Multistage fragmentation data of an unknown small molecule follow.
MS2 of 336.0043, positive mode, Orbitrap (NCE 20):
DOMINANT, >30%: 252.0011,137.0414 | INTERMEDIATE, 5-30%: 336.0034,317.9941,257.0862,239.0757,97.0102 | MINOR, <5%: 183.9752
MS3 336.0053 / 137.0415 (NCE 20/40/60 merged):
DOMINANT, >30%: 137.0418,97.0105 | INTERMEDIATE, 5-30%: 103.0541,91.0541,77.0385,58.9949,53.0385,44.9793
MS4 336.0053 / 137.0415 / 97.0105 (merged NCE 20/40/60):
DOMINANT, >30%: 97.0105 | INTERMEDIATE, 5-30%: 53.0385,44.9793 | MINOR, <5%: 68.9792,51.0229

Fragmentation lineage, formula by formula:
C15H15BrNOS+, minus C7H6BrNO gives C8H9S+, minus C3H4 gives C5H5S+
{"adduct": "[M+H]+", "formula": "C15H14BrNOS", "smiles": "Brc1ccc2c(c1)C1OCCC1C(c1cccs1)N2"}
